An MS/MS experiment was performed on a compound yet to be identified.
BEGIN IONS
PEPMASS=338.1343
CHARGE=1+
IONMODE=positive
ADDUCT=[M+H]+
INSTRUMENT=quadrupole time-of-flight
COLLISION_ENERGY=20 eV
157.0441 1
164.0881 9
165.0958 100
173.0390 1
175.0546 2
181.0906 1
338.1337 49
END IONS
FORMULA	C16H20FN3O2S
SMILES	CCn1cc(S(=O)(=O)N2CCCc3ccc(F)c(C)c32)nc1C
